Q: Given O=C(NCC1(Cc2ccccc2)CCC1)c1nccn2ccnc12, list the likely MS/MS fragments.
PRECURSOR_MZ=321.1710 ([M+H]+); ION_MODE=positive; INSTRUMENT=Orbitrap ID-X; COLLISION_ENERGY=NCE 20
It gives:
m/z,Int.,Ion
321.171,100,C19H21N4O+
163.061,57,C7H7N4O+
91.054,4,C7H7+
120.056,4,C6H6N3+
145.051,3,C7H5N4+
